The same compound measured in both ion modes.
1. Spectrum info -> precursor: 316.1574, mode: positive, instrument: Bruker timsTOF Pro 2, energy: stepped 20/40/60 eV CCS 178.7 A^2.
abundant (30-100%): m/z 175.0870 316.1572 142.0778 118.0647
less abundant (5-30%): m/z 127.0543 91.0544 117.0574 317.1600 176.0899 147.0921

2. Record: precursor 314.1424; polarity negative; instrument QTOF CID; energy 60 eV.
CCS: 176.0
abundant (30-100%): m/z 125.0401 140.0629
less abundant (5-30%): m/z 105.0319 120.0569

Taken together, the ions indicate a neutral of 315.1501 from 316.1574 as [M+H]+; 315.1497 from 314.1424 as [M-H]-.
- Molecular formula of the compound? C16H18FN5O
- Fragment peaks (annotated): from the [M+H]+ precursor, 175.0870 C10H11N2O+; 147.0921 C9H11N2+; 142.0778 C6H9FN3+; 118.0647 C8H8N+
- Tentative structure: CCc1ncnc(NC2CC(=O)N(C)C2c2cccnc2)c1F
